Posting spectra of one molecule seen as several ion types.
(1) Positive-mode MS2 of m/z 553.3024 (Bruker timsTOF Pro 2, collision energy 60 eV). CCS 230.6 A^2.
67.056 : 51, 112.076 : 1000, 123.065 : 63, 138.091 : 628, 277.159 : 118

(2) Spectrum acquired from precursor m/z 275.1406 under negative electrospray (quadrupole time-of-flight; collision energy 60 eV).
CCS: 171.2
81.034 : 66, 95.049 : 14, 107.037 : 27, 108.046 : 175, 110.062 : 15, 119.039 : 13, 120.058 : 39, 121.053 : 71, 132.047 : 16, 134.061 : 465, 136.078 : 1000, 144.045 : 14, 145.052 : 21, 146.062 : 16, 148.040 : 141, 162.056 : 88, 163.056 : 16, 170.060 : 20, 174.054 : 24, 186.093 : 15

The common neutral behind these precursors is 276.1476 from 553.3024 as [2M+H]+; 276.1479 from 275.1406 as [M-H]-.
1. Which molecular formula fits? C15H20N2O3
2. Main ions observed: from the [M-H]- precursor, 162.056 C9H8NO2-, 148.040 C8H6NO2-, 136.078 C8H10NO-, 134.061 C8H8NO-, 108.046 C6H6NO-
3. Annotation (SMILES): Cc1ccc(NC(=O)C2CCCCC(=O)N2)c(C)c1O
